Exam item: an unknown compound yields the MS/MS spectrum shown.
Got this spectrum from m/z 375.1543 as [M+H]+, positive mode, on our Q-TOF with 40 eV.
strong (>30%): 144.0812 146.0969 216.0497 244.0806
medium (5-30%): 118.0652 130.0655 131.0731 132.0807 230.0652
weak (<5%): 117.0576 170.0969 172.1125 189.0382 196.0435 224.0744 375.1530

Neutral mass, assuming [M+H]+: 375.1543 - 1.0073 = 374.1470 Da.
106 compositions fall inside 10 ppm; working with C18H17F3N6 (+0.9 ppm; RDBE 12).
Assigned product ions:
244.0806 C9H9F3N5+, loss of C9H9N
230.0652 C8H7F3N5+, loss of C10H11N
216.0497 C7H5F3N5+, loss of C11H13N
146.0969 C10H12N+, loss of C8H6F3N5
144.0812 C10H10N+, loss of C8H8F3N5
132.0807 C9H10N+, loss of C9H8F3N5
130.0655 C9H8N+, loss of C9H10F3N5
Verdict: FC(F)(F)c1nc(N2CCCN3c4ccccc4CC3C2)c2nc[nH]c2n1 (formula C18H17F3N6).
